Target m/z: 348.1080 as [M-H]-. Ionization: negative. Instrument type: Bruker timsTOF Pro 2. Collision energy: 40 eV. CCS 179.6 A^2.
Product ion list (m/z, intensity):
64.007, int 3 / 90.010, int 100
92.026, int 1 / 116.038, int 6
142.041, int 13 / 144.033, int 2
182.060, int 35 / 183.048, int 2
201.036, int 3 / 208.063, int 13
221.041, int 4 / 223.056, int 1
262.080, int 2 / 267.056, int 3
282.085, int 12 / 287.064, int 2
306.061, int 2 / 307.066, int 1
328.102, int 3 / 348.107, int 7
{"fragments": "328.102 C16H12F2N5O-, 208.063 C11H6N5-, 90.010 C4N3-", "formula": "C16H14F3N5O", "smiles": "C=CCN(CC(F)(F)F)C(=O)c1ccc(-n2ncc(C#N)c2N)cc1"}
